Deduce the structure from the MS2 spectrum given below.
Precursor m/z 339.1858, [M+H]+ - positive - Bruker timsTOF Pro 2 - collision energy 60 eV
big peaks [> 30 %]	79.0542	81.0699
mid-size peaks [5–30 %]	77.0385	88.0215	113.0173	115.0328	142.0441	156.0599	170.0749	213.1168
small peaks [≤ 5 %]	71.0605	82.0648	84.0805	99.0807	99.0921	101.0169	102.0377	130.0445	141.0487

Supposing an [M+H]+ ion, M works out to 339.1858 - 1.0073 = 338.1785 Da.
Note: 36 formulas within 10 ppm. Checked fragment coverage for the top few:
C13H27FN4O3S -0.8 ppm, 93%
C16H26N4O2S +2.6 ppm, 96%
C9H23FN10OS +7.2 ppm, 96%
C11H24F2N8S -8.1 ppm, 95%
C14H25F3N4S +9.8 ppm, 95%
Equal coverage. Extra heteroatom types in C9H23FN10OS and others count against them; C16H26N4O2S stands (+2.6 ppm, RDBE 6).
Fragment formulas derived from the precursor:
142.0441 C5H8N3S+, loss of C11H19NO2
115.0328 C4H7N2S+, loss of C12H20N2O2
113.0173 C4H5N2S+, loss of C12H22N2O2
81.0699 C6H9+, loss of C10H18N4O2S
79.0542 C6H7+, loss of C10H20N4O2S
So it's CCc1nsc(N2CCCN(C(=O)C3CCC(CC)O3)CC2)n1, which fits C16H26N4O2S.
